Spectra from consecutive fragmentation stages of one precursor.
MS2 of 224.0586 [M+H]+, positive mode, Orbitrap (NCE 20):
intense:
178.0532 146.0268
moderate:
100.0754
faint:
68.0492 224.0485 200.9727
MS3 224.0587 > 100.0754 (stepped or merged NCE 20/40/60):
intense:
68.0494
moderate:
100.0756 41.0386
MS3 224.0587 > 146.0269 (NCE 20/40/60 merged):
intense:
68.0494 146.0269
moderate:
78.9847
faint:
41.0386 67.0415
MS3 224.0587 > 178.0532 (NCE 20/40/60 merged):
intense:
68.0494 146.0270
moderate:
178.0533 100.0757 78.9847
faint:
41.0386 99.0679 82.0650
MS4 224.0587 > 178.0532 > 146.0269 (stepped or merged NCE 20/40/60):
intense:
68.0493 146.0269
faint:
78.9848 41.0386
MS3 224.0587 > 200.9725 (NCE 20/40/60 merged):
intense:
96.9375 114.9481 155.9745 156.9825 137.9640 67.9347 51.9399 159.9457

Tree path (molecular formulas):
C7H14NO5S+ -(C2H4O4S)-> C5H10NO+
C7H14NO5S+ -(C2H6O3)-> C5H8NO2S+
C7H14NO5S+ -(CH2O2)-> C6H12NO3S+ -(CH4O)-> C5H8NO2S+
C7H14NO5S+ -(CH11)-> C6H3NO5S+
{"formula": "C7H13NO5S", "smiles": "COC1CC(C(=O)O)N(S(C)(=O)=O)C1"}
